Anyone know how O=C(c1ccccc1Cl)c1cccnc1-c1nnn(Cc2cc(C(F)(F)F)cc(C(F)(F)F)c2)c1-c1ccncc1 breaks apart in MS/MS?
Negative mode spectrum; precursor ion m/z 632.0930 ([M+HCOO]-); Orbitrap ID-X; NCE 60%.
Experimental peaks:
# low
192.045,238.009,253.015,257.003,348.074,377.076,444.071
# mid
44.998,68.995 [CF3-],166.066 [C12H8N-],173.002,193.008,307.074,378.063
# high
213.014,228.021
